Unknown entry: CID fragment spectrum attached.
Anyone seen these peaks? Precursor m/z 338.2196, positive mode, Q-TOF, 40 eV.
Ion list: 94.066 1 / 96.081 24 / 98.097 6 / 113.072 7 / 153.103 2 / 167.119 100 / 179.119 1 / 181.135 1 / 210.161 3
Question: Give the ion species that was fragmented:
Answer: [M+H]+
Question: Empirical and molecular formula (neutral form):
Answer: C16H27N5O3
Question: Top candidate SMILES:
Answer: CCN1CCN(C2CCN(Cc3nc(CCOC)no3)CC2)C1=O
